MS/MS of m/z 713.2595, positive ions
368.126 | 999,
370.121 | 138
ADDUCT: [2M+Na]+
FORMULA: C17H20ClN5O
PRECURSOR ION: C34H40Cl2N10NaO2+
INSTRUMENT: Bruker timsTOF Pro 2
COLLISION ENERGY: 20 eV
CCS: 248.8
